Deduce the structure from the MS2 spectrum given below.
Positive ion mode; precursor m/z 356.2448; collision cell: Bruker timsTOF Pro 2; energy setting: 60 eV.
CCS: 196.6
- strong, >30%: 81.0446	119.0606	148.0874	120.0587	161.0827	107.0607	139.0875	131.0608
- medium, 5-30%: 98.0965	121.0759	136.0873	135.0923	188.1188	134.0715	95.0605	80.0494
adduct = [M+H]+
neutral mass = 355.2372
precursor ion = C20H30N5O+
fragments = 148.0874 C8H10N3+, 119.0606 C7H7N2+, 81.0446 C4H5N2+
formula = C20H29N5O
smiles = c1cc(CNC2CCOC2c2cnn(CC3CC3)c2)n(C2CCCC2)n1
